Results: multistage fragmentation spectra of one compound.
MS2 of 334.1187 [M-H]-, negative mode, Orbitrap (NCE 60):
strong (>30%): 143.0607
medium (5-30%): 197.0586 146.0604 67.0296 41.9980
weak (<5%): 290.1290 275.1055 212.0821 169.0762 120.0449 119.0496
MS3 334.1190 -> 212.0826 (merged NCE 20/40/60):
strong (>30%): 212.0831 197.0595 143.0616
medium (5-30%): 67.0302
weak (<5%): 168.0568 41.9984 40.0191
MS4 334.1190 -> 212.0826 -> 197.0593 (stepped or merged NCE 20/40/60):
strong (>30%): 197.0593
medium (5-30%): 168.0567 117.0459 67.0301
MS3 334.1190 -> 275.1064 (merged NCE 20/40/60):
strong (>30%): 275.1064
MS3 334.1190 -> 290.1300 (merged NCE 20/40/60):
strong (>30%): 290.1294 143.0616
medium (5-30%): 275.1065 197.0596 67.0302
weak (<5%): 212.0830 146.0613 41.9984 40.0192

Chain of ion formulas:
C19H16N3O3- -(C7H6O2)-> C12H10N3O- -(CH3)-> C11H7N3O-
C19H16N3O3- -(CO2)-> C18H16N3O-
formula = C19H17N3O3
smiles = CC(NC(=O)c1ccccc1C(=O)O)c1ccc(-n2ccnc2)cc1
